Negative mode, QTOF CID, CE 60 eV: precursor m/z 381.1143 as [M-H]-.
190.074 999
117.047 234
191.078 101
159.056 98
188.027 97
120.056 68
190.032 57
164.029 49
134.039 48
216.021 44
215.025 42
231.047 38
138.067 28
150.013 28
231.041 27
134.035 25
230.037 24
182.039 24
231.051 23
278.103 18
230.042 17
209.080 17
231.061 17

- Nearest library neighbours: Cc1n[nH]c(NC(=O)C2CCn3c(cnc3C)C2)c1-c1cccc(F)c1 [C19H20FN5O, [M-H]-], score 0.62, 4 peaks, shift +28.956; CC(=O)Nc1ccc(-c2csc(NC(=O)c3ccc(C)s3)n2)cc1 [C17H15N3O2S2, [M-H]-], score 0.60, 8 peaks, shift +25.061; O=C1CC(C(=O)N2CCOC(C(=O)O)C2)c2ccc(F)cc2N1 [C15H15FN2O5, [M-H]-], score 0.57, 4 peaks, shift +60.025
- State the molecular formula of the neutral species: C18H18N6O2S
- Interpreted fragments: 188.027 C9H6N3S-; 120.056 C6H6N3-
- functional_groups: amide; benzene ring; thiazole; pyrimidine
- Structure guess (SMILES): CNc1nc(C)cc(C(=O)Nc2nc(-c3ccc(NC(C)=O)cc3)cs2)n1
